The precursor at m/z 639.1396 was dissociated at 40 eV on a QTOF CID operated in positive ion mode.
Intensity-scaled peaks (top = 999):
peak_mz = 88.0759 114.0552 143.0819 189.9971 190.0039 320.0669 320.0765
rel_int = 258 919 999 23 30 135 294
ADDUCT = [2M+H]+
NEUTRAL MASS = 319.0660
FORMULA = C11H17N3O4S2
FRAGMENTS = 143.0819 C6H11N2O2+; 114.0552 C5H8NO2+; 88.0759 C4H10NO+
SMILES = CNS(=O)(=O)c1ccc(CNC(=O)N2CCOCC2)s1
